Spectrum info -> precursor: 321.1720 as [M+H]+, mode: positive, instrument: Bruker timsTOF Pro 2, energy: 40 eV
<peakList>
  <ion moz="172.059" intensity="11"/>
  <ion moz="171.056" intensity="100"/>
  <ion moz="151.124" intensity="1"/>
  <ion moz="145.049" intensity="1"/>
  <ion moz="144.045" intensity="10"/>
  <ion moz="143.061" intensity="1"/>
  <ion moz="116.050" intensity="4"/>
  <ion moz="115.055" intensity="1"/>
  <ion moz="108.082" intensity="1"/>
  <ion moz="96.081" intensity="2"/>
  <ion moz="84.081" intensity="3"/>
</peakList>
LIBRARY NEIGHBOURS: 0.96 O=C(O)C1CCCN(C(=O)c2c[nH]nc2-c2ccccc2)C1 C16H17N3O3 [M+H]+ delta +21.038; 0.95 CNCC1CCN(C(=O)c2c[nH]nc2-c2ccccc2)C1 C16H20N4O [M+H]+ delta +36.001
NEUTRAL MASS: 320.1637
FORMULA: C19H20N4O
FRAGMENTS: 171.056 C10H7N2O+, 144.045 C9H6NO+, 116.050 C8H6N+
SMILES: O=C(c1c[nH]nc1-c1ccccc1)N1CCC(n2cccc2)CC1
NAME: 1-(3-phenyl-1H-pyrazole-4-carbonyl)-4-(1H-pyrrol-1-yl)piperidine
